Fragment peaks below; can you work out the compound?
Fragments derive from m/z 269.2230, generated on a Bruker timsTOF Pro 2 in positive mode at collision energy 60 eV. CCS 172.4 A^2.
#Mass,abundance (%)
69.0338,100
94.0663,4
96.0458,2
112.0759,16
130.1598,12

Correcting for [M+H]+, the parent compound comes out at 269.2230 - 1.0073 = 268.2157 Da.
Mass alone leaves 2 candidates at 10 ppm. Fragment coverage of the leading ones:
C15H28N2O2 +2.4 ppm, 100%
C8H25FN8O +8.2 ppm, 12%
C15H28N2O2 explains the most fragment signal, so it is taken as the formula (+2.4 ppm, 3 rings plus double bonds).
What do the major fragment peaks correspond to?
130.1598 C8H20N+, loss of C7H9NO2
112.0759 C6H10NO+, loss of C9H19NO
94.0663 C6H8N+, loss of C9H21NO2
69.0338 C4H5O+, loss of C11H24N2O
Output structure CCCCN(CCCC)C(=O)C1CC(C)CC(=O)N1, formula C15H28N2O2.
